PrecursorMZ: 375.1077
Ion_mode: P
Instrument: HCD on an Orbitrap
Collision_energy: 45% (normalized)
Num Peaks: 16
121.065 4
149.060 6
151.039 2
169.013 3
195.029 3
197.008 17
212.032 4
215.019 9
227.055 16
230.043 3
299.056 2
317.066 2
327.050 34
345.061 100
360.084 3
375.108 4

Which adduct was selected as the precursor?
[M+H]+
Best-fit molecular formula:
C19H18O8
Record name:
Skullcapflavone II
Candidate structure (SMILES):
COc1cccc(O)c1-c1cc(=O)c2c(O)c(OC)c(OC)c(OC)c2o1
Taxonomic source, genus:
Scutellaria
